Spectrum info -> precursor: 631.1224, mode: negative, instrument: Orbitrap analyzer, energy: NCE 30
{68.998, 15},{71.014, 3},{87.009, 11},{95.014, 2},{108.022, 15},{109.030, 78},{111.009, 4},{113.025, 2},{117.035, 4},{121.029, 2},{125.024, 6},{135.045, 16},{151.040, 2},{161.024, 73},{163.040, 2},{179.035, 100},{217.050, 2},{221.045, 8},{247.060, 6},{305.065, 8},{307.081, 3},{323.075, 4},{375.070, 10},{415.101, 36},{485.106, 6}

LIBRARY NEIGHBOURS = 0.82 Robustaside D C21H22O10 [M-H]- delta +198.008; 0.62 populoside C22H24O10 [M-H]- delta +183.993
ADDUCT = [M+Cl]-
FORMULA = C30H28O13
CLASS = Lipids and lipid-like molecules > Saccharolipids
SMILES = O=C1C=CC(O)(C=CC(=O)OCC2OC(Oc3ccc(O)cc3)C(O)C(OC(=O)C=CC3(O)C=CC(=O)C=C3)C2O)C=C1
